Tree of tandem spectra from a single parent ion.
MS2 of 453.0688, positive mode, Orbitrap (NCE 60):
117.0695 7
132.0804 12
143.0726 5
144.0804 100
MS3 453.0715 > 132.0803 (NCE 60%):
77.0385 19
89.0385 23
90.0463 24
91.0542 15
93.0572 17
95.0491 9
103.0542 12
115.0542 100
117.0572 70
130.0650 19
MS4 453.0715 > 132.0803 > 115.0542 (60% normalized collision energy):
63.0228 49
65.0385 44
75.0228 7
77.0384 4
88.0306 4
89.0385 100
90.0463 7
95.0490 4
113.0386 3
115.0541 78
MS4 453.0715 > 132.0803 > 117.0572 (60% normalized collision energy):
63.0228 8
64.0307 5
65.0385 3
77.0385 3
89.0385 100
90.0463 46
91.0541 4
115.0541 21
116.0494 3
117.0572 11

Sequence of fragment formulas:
C20H22ClN2O4S2+ -(C11H12ClNO4S2)-> C9H10N+ -(H3N)-> C9H7+
C20H22ClN2O4S2+ -(C11H12ClNO4S2)-> C9H10N+ -(CH3)-> C8H7N+
{"adduct": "[M+H]+", "formula": "C20H21ClN2O4S2", "smiles": "O=S1(=O)CC(NCCc2c[nH]c3ccccc23)C(S(=O)(=O)c2ccc(Cl)cc2)C1"}
